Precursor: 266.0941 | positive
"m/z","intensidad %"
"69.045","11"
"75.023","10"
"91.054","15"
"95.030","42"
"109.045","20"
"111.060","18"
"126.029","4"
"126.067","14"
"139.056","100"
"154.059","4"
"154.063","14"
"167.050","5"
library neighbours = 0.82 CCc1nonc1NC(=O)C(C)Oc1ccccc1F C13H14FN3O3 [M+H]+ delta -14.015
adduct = [M+H]+
formula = C12H12FN3O3
fragments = 139.056 C8H8FO+; 109.045 C7H6F+; 95.030 C6H4F+
diagnostic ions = 109.045 = fluorobenzyl
smiles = Cc1nonc1NC(=O)C(C)Oc1ccc(F)cc1
instrument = Bruker timsTOF Pro 2
collision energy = stepped 20/40/60 eV
ccs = 157.3
